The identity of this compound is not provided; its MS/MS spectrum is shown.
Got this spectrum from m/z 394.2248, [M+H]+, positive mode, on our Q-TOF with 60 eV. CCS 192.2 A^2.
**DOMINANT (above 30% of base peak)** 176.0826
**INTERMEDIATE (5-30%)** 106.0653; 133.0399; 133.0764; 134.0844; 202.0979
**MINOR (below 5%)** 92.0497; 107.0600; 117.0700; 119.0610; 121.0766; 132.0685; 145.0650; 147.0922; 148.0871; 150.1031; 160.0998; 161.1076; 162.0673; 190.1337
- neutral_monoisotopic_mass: 393.2165
- Mass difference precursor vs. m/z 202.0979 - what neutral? C11H16N2O
- Which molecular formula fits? C22H27N5O2
- From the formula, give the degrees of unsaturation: 12
- Substructures: tertiary amine; aniline nitrogen; urea; benzene ring; pyridine; piperazine; furan
- Title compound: 3-[1-(1-benzofuran-2-yl)ethyl]-1-{[6-(4-methylpiperazin-1-yl)pyridin-3-yl]methyl}urea
- SMILES: o1c(C(C)NC(=O)NCc2ccc(N3CCN(C)CC3)nc2)cc2ccccc12
